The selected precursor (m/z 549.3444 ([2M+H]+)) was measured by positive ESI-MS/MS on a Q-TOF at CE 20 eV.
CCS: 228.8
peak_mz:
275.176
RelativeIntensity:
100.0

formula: C16H22N2O2
